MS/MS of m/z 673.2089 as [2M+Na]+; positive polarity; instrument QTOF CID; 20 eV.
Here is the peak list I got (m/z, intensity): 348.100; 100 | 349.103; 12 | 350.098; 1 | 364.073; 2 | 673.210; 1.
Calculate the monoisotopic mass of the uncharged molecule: 325.1096. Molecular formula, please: C14H19N3O4S.
